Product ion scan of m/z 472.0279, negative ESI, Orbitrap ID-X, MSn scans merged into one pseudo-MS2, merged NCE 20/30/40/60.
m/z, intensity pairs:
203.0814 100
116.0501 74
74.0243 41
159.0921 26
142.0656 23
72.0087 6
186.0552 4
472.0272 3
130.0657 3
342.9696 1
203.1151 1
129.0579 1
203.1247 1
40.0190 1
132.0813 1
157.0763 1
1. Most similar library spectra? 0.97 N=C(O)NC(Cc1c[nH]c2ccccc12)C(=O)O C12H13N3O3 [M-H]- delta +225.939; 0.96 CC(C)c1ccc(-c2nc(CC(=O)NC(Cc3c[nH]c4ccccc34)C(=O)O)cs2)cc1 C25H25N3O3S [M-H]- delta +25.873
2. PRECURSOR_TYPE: [M-H]-
3. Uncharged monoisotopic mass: 473.0368
4. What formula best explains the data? C22H17Cl2N3O3S
5. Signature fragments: 74.0243 = glycinate
6. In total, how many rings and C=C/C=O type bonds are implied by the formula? 15
7. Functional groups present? carboxylic acid; amide; benzene ring; indole; thiazole; aryl chloride
8. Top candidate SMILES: O=C(Cc1csc(-c2c(Cl)cccc2Cl)n1)NC(Cc1c[nH]c2ccccc12)C(=O)O
